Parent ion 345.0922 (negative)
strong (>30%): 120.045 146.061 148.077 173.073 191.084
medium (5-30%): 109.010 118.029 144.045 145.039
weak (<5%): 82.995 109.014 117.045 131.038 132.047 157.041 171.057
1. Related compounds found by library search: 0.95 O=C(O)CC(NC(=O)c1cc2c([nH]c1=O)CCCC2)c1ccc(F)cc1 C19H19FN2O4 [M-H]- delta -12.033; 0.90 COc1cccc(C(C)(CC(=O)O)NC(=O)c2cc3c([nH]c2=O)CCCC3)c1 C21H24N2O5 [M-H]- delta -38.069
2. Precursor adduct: [M-H]-
3. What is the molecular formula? C17H18N2O4S
4. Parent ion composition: C17H17N2O4S-
5. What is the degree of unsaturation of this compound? 10
6. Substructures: carboxylic acid; amide; pyridine; thiophene
7. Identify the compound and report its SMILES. O=C(O)CC(NC(=O)c1cc2c([nH]c1=O)CCCC2)c1cccs1
8. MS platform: Bruker timsTOF Pro 2
9. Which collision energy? 60 eV
10. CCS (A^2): 185.6
